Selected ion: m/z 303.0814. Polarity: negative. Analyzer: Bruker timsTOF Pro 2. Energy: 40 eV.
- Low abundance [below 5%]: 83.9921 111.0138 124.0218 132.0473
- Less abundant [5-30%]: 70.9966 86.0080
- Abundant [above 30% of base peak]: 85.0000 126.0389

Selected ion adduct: [M-H]-
Neutral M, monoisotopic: 304.0882
Formula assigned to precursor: C15H15N2O3S-
Neutral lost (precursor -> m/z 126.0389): C9H7NO3
What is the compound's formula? C15H16N2O3S
Identify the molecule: 5-[2-(2-ethyl-1,3-thiazol-4-yl)acetamido]-2-methylbenzoic acid
Predicted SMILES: CCc1nc(CC(=O)Nc2ccc(C)c(C(=O)O)c2)cs1
